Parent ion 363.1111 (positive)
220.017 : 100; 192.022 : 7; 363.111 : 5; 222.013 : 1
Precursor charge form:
[M+H]+
Chemical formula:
C18H19ClN2O4
Annotated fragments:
220.017 C11H7ClNO2+, 192.022 C10H7ClNO+
Structure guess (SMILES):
O=C(COc1ccc(Cl)c2cccnc12)NC1CCC(C(=O)O)CC1
Instrument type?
Bruker timsTOF Pro 2
Which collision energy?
20 eV
Collision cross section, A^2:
188.6
